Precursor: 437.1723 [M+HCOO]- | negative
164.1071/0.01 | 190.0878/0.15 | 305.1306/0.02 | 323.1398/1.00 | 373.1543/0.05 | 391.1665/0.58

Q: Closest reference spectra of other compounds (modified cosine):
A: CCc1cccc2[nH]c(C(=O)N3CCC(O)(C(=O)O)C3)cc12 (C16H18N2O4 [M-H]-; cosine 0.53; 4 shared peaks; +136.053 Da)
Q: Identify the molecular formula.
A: C23H24N2O4
Q: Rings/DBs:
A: 13
Q: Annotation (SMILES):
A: Cc1ccc(C(=O)Nc2cc(C(C)(C)C)ccc2O)cc1NC(=O)c1ccco1
Q: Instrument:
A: Bruker timsTOF Pro 2
Q: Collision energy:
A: 40 eV
Q: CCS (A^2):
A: 214.2
